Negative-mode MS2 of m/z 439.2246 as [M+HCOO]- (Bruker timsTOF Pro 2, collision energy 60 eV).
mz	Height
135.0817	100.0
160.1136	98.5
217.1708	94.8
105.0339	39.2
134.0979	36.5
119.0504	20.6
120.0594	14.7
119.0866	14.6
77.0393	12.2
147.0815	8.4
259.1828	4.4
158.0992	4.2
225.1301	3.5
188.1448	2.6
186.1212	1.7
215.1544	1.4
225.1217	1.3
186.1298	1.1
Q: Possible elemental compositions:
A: C24H30N2O3 (+1.9 ppm), C15H35N6O2PS (-4.0 ppm), C20H26N8O (+8.7 ppm), C16H31FN4O6 (+9.2 ppm), C18H35FN2O4S (-9.5 ppm); 54 CHNOPSFCl formulas within 10 ppm
Q: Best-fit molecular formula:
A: C24H30N2O3
Q: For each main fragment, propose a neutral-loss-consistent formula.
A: 217.1708 C14H21N2-; 160.1136 C11H14N-; 135.0817 C9H11O-
Q: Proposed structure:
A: CC(=O)N1CCC(NC(=O)C(Oc2cccc(C(C)C)c2)c2ccccc2)CC1
